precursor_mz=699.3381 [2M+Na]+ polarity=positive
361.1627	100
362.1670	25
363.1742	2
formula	C19H22N4O2
fragments	361.1627 C19H22N4NaO2+
instrument	Bruker timsTOF Pro 2
collision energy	40 eV
ccs	256.5
